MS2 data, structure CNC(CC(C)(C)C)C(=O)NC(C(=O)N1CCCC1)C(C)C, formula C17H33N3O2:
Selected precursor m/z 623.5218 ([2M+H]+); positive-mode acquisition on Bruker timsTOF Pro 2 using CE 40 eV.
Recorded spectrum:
72.0809 250
114.1281 444
171.1499 394
213.1952 131
214.1931 37
241.1895 539
312.2653 999
